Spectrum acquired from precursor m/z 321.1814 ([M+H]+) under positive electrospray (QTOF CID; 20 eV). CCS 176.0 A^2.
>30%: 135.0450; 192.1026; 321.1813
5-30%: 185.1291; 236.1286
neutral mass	320.1736
candidate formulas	C17H24N2O4 (+1.6 ppm), C18H20N6 (-2.6 ppm), C12H24F4N2O3 (+5.7 ppm), C17H24F4O (-6.9 ppm); 27 CHNOPSFCl formulas within 10 ppm
formula	C17H24N2O4
smiles	CCN(CC(=O)NCC1CCCO1)Cc1cccc2c1OCO2
